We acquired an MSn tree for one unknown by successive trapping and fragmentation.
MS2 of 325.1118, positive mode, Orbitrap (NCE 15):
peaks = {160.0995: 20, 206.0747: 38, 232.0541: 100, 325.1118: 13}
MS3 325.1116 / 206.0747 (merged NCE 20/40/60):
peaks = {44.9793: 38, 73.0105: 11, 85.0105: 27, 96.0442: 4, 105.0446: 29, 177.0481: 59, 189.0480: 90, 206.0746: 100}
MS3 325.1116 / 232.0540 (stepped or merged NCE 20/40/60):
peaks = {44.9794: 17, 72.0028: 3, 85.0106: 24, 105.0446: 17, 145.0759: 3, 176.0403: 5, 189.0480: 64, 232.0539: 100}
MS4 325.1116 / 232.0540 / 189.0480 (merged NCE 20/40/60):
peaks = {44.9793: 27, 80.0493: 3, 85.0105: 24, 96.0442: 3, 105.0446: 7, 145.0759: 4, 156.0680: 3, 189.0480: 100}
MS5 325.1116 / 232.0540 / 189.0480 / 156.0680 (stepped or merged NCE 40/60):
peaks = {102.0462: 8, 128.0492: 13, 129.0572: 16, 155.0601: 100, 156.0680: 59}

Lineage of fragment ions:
C17H17N4OS+, minus C7H5NO gives C10H12N3S+
C17H17N4OS+, minus C6H7N gives C11H10N3OS+, minus CHNO gives C10H9N2S+, minus HS gives C10H8N2+
Ionized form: [M+H]+. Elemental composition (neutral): C17H16N4OS. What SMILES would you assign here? c1ccc(-c2nc(CCNC(=O)Nc3ccccc3)cs2)nc1.
